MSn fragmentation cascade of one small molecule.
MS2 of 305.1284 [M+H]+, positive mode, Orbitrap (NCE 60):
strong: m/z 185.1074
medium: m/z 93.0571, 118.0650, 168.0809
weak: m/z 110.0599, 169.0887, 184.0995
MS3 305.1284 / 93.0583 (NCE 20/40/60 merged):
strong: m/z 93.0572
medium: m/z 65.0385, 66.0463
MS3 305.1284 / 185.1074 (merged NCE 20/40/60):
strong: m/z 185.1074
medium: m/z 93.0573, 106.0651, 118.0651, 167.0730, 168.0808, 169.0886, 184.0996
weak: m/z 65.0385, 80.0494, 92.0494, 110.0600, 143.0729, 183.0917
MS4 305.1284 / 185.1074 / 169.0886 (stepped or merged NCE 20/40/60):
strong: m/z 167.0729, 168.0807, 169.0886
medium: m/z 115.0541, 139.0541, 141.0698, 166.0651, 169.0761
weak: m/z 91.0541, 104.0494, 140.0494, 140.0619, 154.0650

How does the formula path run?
C19H17N2O2+, minus C13H10NO2 gives C6H7N+
C19H17N2O2+, minus C7H4O2 gives C12H13N2+, minus H2N gives C12H11N+
formula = C19H16N2O2
smiles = c1cc(NC(=O)c2ccccc2O)ccc1Cc1ccncc1
